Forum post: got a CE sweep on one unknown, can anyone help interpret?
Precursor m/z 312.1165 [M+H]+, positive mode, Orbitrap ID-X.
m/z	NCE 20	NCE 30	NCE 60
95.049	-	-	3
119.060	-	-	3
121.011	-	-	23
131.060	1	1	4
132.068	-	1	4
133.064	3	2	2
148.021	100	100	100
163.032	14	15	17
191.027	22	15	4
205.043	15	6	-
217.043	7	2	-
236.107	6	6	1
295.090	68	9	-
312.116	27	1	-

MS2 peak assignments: 295.090 C17H15N2OS+, 205.043 C10H9N2OS+, 191.027 C9H7N2OS+, 163.032 C8H7N2S+, 148.021 C8H6NS+. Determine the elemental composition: C17H17N3OS. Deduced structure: COc1cccc(C2=NN(C(N)=S)C(c3ccccc3)C2)c1.
